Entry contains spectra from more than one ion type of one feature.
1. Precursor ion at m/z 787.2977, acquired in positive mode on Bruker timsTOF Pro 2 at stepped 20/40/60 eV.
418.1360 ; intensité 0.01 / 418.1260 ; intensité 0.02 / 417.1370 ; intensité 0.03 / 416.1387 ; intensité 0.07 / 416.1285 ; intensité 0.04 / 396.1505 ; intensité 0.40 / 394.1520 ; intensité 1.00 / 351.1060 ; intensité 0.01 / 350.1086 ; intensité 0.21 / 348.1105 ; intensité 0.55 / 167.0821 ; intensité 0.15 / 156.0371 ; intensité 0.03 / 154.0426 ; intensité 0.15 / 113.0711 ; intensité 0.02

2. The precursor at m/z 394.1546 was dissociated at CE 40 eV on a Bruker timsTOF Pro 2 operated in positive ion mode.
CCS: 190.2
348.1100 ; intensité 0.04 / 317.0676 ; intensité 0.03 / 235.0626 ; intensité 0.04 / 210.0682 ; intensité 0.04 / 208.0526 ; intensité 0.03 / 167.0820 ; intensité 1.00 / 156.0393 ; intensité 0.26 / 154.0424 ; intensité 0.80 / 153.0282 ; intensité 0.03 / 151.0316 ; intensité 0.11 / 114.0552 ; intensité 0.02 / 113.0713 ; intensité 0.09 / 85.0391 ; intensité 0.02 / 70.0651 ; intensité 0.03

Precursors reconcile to 393.1452 from 787.2977 as [2M+H]+, 393.1473 from 394.1546 as [M+H]+.
Q: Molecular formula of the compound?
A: C19H24ClN3O4
Q: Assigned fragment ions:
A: from the [M+H]+ precursor, 348.1100 C17H19ClN3O3+; 167.0820 C8H11N2O2+; 154.0424 C8H9ClN+; 151.0316 C9H8Cl+; 113.0713 C5H9N2O+
Q: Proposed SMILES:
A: CCOC(=O)N1CCC(NC(=O)C2CC(=O)N(C)C2c2cccc(Cl)c2)C1
